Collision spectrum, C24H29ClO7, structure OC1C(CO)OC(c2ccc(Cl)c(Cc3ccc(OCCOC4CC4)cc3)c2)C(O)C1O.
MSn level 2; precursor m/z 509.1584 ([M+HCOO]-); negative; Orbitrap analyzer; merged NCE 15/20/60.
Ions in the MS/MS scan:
DOMINANT (above 30% of base peak) at m/z 44.998 463.151 [C24H28ClO7-] 509.156.
INTERMEDIATE (5-30%) at m/z 385.120 [C22H22ClO4-] 445.140 [C24H26ClO6-].
MINOR (below 5%) at m/z 59.013 [C2H3O2-] 217.042 [C13H10ClO-] 343.110 [C20H20ClO3-] 371.105 [C21H20ClO4-] 373.120 [C21H22ClO4-] 409.122.
